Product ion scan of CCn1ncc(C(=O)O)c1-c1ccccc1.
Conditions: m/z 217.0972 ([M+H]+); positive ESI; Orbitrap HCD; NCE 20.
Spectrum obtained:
strong (>30%): 217.0969 [C12H13N2O2+]
medium (5-30%): 145.0759 [C9H9N2+] 171.0552 [C10H7N2O+] 173.1073 [C11H13N2+] 199.0863 [C12H11N2O+]
weak (<5%): 171.0915 [C11H11N2+] 189.0656 [C10H9N2O2+]
